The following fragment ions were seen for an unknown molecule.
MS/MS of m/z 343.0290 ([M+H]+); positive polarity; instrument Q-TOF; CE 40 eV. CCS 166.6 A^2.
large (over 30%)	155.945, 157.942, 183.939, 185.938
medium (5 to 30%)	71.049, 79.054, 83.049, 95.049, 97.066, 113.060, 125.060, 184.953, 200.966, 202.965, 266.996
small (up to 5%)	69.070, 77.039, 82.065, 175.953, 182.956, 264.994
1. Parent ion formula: C13H16BrN2O4+
2. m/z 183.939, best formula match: C6H3BrNO+
3. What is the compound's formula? C13H15BrN2O4
4. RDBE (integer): 7
5. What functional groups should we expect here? carboxylic acid, amide, pyridine, aryl bromide
6. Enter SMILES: O=C(O)CC1(NC(=O)c2ccc(Br)cn2)CCOCC1
